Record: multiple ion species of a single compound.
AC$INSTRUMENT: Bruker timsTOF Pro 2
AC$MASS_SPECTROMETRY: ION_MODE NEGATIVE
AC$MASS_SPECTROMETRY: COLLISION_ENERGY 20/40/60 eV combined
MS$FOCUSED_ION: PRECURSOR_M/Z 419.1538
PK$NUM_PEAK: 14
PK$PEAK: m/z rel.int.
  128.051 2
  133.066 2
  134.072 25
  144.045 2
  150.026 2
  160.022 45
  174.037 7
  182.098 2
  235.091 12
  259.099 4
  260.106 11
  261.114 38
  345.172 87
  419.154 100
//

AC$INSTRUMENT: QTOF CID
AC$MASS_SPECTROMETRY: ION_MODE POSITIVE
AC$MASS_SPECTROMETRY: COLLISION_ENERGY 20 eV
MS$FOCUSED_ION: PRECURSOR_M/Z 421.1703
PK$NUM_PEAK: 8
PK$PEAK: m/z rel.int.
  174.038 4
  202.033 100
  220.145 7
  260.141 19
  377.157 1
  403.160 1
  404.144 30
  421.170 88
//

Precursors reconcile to 420.1611 from 419.1538 as [M-H]-; 420.1630 from 421.1703 as [M+H]+.
{"formula": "C23H24N4O2S", "fragments": "from the [M+H]+ precursor, 404.144 C23H22N3O2S+, 260.141 C14H18N3O2+, 220.145 C12H18N3O+, 202.033 C11H8NOS+, 174.038 C10H8NS+", "smiles": "Cc1c(C#N)c(NC(=O)CSc2ccc3ccccc3n2)n(CC2CCCO2)c1C"}
